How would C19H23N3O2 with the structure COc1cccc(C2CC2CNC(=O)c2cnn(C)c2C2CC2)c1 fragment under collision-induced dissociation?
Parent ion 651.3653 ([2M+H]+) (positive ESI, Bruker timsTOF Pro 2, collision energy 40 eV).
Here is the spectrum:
Major: 326.1847 [C19H24N3O2+] 149.0696 [C8H9N2O+]
Moderate: 161.0960 [C11H13O+] 121.0766 [C7H9N2+]
